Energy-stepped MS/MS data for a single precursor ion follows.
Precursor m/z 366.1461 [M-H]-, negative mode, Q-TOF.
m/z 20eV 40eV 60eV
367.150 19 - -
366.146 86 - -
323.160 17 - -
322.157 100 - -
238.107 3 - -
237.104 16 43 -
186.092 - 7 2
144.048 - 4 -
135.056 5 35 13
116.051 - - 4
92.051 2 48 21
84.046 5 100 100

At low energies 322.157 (C19H20N3O2-) dominates the spectrum; 84.046 (C4H6NO-) does so at high energies.
{"fragments": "322.157 C19H20N3O2-; 237.104 C15H13N2O-; 135.056 C7H7N2O-; 92.051 C6H6N-; 84.046 C4H6NO-", "formula": "C20H21N3O4", "smiles": "Cc1ncc(C(=O)O)cc1C(=O)NCc1ccc(CN2CCCC2=O)cc1"}
